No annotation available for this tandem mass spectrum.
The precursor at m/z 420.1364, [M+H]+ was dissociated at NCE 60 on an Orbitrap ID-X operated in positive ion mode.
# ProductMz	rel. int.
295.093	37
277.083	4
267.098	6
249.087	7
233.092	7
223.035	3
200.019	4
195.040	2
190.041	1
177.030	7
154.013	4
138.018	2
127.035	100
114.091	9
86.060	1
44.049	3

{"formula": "C20H19F2N3O5", "smiles": "CC1CCOC2Cn3cc(C(=O)NCc4ccc(F)cc4F)c(=O)c(O)c3C(=O)N12", "name": "Dolutegravir"}
